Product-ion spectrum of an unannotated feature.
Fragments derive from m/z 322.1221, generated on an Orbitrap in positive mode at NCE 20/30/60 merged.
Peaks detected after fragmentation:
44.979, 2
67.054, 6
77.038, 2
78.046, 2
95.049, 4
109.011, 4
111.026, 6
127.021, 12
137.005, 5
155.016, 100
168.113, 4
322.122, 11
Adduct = [M+H]+
Formula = C15H19N3O3S
Groups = carboxylic acid; tertiary amine; piperidine; thiophene
Smiles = Cc1noc(C2CCCN(Cc3cc(C(=O)O)sc3C)C2)n1
